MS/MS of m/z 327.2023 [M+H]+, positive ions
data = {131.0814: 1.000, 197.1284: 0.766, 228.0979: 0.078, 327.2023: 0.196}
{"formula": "C15H26N4O4", "fragments": "228.0979 C9H14N3O4+, 197.1284 C10H17N2O2+, 131.0814 C5H11N2O2+", "smiles": "NC(=O)C1CN(C(=O)NCCC(=O)N2CCCCCC2)CCO1", "instrument": "Orbitrap ID-X", "collision_energy": "NCE 20"}
